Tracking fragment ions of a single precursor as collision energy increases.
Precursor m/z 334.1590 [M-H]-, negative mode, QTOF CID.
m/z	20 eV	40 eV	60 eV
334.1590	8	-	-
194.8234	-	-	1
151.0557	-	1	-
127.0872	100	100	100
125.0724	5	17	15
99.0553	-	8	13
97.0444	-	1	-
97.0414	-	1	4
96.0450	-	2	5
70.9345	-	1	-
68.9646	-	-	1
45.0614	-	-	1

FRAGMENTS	127.0872 C6H11N2O-; 125.0724 C6H9N2O-; 99.0553 C4H7N2O-
FORMULA	C17H25N3O2S
SMILES	CNC(=O)C1CCCN1C(=O)NCc1cc2c(s1)CCCCC2
